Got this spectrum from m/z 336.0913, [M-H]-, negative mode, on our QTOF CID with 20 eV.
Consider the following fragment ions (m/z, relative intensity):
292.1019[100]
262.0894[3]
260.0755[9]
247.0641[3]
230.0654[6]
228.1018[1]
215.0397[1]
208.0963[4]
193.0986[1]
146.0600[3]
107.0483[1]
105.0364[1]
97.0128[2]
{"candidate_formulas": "C10H18F3NO8 (+0.4 ppm), C16H19NO5S (+0.5 ppm), C11H17ClF5N3O (+1.6 ppm), C12H20F5NS2 (+8.4 ppm), C11H17ClFN5O4 (+9.7 ppm); 72 CHNOPSFCl formulas within 10 ppm", "formula": "C16H19NO5S", "fragments": "292.1019 C15H18NO3S-; 262.0894 C14H16NO2S-; 260.0755 C14H14NO2S-; 230.0654 C13H12NOS-; 208.0963 C11H14NO3-; 146.0600 C9H8NO-", "smiles": "COCc1ccc(C2COCCN2Cc2ccc(C(=O)O)s2)o1", "name": "5-({3-[5-(methoxymethyl)furan-2-yl]morpholin-4-yl}methyl)thiophene-2-carboxylic acid"}
